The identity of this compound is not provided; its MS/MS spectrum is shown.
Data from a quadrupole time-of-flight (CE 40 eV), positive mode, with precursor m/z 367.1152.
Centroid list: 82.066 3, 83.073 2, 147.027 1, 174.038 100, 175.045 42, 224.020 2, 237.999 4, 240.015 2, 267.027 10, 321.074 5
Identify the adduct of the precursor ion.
[M+H]+
Formula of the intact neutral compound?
C17H22N2O3S2
Compound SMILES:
CCOC1CCCN(S(=O)(=O)c2cccc(-c3nc(C)cs3)c2)C1
